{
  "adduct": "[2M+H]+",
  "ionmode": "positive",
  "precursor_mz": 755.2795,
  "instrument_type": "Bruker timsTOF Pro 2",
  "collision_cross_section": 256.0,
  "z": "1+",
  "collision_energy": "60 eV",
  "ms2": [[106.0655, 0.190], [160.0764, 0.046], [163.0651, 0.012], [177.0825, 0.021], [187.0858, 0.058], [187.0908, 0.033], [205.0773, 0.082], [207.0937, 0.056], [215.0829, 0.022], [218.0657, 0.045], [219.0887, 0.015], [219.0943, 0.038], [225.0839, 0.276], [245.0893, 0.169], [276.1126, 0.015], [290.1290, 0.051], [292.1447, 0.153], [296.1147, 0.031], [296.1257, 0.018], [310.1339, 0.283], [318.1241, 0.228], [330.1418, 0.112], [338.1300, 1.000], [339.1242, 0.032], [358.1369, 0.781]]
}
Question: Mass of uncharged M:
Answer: 377.1351
Question: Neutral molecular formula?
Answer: C19H18F3N3O2
Question: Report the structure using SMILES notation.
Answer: O=C1C(Nc2ccc(NC(C)=O)cc2C(F)(F)F)CCN1c1ccccc1
Question: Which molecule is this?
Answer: N-{4-[(2-oxo-1-phenylpyrrolidin-3-yl)amino]-3-(trifluoromethyl)phenyl}acetamide
